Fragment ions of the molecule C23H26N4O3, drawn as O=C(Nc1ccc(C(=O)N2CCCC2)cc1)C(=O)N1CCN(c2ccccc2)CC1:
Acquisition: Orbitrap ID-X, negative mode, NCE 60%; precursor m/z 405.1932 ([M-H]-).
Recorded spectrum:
189.1022 (17), 106.0656 (100, C7H8N-), 92.0500 (17, C6H6N-)
